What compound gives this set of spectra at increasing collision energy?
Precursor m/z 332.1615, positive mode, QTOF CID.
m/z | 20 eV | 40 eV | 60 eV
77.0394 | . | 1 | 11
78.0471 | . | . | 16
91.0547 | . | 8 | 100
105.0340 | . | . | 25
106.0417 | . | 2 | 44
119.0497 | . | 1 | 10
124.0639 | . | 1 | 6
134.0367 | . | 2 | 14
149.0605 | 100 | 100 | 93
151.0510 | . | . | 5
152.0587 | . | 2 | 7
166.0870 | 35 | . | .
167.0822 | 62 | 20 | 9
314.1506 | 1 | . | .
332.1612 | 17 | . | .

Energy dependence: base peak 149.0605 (C9H9O2+) at low CE -> 91.0547 (C7H7+) at high CE.
In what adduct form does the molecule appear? [M+H]+
Annotate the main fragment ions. 167.0822 C8H11N2O2+, 166.0870 C9H12NO2+, 149.0605 C9H9O2+, 119.0497 C8H7O+, 105.0340 C7H5O+, 91.0547 C7H7+, 78.0471 C6H6+, 77.0394 C6H5+
Molecular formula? C17H21N3O4
2D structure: COc1cc(C)ccc1C(=O)NC(C)(C)c1ncc(OC)c(=O)[nH]1
